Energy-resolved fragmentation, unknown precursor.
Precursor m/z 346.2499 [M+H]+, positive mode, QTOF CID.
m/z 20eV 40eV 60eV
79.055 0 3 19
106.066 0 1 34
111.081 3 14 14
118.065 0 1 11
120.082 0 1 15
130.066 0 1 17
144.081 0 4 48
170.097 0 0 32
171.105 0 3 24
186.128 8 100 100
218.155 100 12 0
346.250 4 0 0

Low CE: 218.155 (C14H20NO+) most intense. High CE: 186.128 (C13H16N+) most intense.
Anyone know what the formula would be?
C20H31N3O2
Structure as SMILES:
COC1CCC(Nc2ccccc2CN2CCCC(C(N)=O)C2)CC1
